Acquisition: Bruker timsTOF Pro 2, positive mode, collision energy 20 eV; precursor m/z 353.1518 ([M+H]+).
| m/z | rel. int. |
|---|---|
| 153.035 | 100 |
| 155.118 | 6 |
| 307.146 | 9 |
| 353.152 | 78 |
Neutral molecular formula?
C17H21FN2O5
Write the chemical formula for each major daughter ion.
307.146 C16H20FN2O3+, 155.118 C8H15N2O+, 153.035 C8H6FO2+
Hydrogen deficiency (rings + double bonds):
8
Annotation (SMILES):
COc1cccc(F)c1C(=O)N1CCN(C2(C(=O)O)CCOC2)CC1
